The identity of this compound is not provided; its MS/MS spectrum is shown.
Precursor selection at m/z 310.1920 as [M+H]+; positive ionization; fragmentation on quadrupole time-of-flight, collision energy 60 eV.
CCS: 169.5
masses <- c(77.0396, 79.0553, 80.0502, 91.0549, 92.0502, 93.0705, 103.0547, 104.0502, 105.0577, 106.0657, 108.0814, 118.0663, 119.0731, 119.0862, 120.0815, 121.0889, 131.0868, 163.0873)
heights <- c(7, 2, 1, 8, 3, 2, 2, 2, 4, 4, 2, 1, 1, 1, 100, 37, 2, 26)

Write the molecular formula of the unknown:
C19H23N3O
2D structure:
C1Cc2ccccc2CCN1C(=O)NCc1cnc(C)cc1C
